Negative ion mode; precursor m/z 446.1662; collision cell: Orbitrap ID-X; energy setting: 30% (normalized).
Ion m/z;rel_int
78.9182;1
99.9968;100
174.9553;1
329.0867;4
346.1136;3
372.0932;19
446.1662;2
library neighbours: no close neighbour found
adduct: [M-H]-
neutral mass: 447.1740
candidate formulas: C15H27FN9O2PS (+1.0 ppm), C21H26FN5O3S (-1.3 ppm), C16H35ClN3O5PS (+2.5 ppm), C20H31Cl2F4NO (+3.6 ppm); 89 CHNOPSFCl formulas within 5 ppm
formula: C21H26FN5O3S
precursor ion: C21H25FN5O3S-
groups: tertiary amine; carbamate; benzene ring; piperidine; thiazole; aryl fluoride
smiles: CC(C)(C)OC(=O)NC1CCN(C(c2cccc(F)c2)c2sc3ncnn3c2O)CC1
